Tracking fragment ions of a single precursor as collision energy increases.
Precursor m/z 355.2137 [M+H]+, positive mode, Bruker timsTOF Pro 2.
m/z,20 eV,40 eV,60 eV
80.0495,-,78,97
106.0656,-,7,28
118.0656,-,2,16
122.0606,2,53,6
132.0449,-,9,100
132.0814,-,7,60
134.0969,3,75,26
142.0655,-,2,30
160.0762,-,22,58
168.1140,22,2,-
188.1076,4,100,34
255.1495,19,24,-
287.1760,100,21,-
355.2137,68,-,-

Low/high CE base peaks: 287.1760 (C17H23N2O2+) / 132.0449 (C8H6NO+).
{"formula": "C20H26N4O2", "smiles": "COC1CC(c2ncc[nH]2)N(CCC(=O)N2CCCc3ccccc32)C1"}
